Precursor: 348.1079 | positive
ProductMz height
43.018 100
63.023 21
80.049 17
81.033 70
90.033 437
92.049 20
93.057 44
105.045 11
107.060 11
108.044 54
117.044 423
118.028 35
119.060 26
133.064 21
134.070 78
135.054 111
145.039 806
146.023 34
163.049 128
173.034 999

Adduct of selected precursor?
[M+H]+
Formulas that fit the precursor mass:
C15H19F2NO4S (+1.0 ppm), C18H13N5O3 (-3.5 ppm), C10H15ClFN9O2 (-4.3 ppm); 43 CHNOPSFCl formulas within 5 ppm
Predicted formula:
C18H13N5O3
Putative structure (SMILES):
O=C(Nc1cccc(-c2noc(C)n2)c1)c1ccc(-c2ncon2)cc1
Instrument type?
Orbitrap ID-X
CE:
NCE 60%
